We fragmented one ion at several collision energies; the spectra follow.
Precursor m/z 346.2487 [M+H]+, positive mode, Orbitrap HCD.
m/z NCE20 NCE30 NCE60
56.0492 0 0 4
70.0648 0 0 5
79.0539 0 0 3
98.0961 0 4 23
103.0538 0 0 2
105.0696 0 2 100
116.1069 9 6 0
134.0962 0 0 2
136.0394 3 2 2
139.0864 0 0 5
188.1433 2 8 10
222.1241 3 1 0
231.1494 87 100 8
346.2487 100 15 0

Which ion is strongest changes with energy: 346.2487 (C20H32N3O2+) at the low end, 105.0696 (C8H9+) at the high end.
{"fragments": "231.1494 C14H19N2O+, 188.1433 C13H18N+, 105.0696 C8H9+, 98.0961 C6H12N+", "formula": "C20H31N3O2", "smiles": "CC1(O)CCCN(C(=O)NC2CCN(CCc3ccccc3)CC2)C1"}
